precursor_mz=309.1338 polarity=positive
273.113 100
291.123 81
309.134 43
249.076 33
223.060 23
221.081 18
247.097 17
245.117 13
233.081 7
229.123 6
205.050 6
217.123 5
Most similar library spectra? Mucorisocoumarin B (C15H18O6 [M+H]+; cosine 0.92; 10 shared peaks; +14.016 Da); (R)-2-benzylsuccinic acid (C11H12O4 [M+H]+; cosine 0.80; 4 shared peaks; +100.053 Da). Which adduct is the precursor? [M+H]+. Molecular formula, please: C16H20O6. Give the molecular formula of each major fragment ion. 291.123 C16H19O5+; 273.113 C16H17O4+; 249.076 C13H13O5+; 247.097 C14H15O4+; 245.117 C15H17O3+; 233.081 C13H13O4+; 229.123 C15H17O2+; 221.081 C12H13O4+. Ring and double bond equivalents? 7. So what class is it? Phenylpropanoids and polyketides / Isocoumarins and derivatives. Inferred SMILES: COc1cc(OC)c2c(=O)oc(CC(O)CC(C)O)cc2c1. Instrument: Orbitrap ID-X. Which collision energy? 20% (normalized).
